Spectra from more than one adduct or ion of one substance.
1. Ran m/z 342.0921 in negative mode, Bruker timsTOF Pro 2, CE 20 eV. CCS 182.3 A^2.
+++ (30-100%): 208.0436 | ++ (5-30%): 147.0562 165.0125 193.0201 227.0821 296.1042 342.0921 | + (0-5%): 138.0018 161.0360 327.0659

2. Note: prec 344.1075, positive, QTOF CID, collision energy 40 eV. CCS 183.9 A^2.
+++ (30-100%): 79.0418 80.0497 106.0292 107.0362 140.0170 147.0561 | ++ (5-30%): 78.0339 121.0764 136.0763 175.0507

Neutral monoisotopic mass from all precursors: 343.0994 from 342.0921 as [M-H]-; 343.1002 from 344.1075 as [M+H]+.
{"formula": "C17H17N3O3S", "fragments": "from the [M-H]- precursor, 296.1042 C16H14N3O3-, 208.0436 C10H10NO2S-, 193.0201 C9H7NO2S-, 165.0125 C7H5N2OS-, 147.0562 C8H7N2O-", "smiles": "COc1ccc(NC(=O)C2CSCN2C(=O)c2ccncc2)cc1"}
